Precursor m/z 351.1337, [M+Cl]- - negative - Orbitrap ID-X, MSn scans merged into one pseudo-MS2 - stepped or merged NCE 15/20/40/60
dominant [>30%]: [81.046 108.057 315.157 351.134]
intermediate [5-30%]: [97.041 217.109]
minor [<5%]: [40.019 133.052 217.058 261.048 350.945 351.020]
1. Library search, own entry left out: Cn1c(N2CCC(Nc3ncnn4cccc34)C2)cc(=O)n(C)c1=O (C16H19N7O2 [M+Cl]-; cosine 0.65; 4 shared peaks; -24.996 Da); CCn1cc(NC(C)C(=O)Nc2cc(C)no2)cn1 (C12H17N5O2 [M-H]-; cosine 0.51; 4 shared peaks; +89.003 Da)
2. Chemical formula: C15H20N6O2
3. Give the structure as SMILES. Cc1ncc(NC(=O)NC2CCCC2Oc2cnn(C)c2)cn1
4. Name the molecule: rac-3-[(1R,2S)-2-[(1-methyl-1H-pyrazol-4-yl)oxy]cyclopentyl]-1-(2-methylpyrimidin-5-yl)urea
